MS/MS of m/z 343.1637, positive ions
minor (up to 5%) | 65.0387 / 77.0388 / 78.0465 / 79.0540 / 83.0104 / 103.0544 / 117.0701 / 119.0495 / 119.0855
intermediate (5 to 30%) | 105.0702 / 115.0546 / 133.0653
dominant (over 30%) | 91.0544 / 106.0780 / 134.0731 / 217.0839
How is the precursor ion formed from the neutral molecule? [M+H]+. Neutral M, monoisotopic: 342.1555. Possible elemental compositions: C17H21F3N2O2 (+2.7 ppm), C7H19F5N8O2 (+3.8 ppm), C10H18F4N8O (+7.2 ppm); 57 CHNOPSFCl formulas within 10 ppm. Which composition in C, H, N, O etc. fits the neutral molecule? C17H21F3N2O2. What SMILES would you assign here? C#CCNC(=O)CN(C)Cc1cc(C)c(OCC(F)(F)F)c(C)c1. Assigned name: 2-({[3,5-dimethyl-4-(2,2,2-trifluoroethoxy)phenyl]methyl}(methyl)amino)-N-(prop-2-yn-1-yl)acetamide. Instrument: Bruker timsTOF Pro 2. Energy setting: 60 eV. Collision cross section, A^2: 181.7.
